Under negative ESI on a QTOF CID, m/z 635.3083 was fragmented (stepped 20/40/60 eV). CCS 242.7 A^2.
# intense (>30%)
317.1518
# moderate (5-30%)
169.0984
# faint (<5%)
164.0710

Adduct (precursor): [2M-H]-. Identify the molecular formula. C17H22N2O4. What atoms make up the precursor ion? C34H43N4O8-. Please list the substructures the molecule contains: carboxylic acid; amide; lactam; benzene ring. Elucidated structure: O=C(O)CC(NC(=O)CN1CCCCCC1=O)c1ccccc1.
